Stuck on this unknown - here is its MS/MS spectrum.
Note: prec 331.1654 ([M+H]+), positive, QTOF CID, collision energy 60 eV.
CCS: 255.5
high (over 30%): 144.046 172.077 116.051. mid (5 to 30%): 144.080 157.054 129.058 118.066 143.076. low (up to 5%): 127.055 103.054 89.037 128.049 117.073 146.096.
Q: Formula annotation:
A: C18H22N2O4
Q: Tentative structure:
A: CCn1cc(C(=O)NC2(CC(=O)O)CCOCC2)c2ccccc21
